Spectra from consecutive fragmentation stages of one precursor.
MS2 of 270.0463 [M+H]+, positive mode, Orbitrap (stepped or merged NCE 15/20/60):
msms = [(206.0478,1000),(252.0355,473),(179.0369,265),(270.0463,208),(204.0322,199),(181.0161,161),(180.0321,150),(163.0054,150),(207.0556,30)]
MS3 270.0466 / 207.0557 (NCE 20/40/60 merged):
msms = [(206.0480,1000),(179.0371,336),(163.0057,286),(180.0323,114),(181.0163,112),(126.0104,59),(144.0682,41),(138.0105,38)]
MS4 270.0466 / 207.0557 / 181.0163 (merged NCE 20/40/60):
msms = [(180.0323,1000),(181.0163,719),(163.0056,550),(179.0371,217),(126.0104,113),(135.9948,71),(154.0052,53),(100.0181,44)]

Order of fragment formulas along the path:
C11H13ClN3OS+, minus CH3OS gives C10H10ClN3+
1. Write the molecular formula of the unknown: C11H12ClN3OS
2. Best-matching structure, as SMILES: C(CNc1ccc2cc(Cl)cnc2n1)[S+](C)[O-]
